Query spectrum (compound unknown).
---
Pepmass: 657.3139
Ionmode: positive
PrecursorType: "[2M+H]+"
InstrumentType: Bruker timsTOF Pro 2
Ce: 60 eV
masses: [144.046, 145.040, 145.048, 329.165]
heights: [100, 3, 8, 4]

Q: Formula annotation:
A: C17H20N4O3
Q: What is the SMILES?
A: c1cc(-n2ccnn2)ccc1C(=O)N1CCCC(CCC(=O)O)C1
